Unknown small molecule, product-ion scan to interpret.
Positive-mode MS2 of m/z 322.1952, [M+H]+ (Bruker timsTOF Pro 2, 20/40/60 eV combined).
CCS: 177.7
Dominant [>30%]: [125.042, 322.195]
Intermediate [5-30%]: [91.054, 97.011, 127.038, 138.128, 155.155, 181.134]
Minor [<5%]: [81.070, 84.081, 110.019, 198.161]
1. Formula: C17H27N3OS
2. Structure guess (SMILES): C=C(C)CN1CCC(NC(=O)NC(C)c2ccc(C)s2)CC1
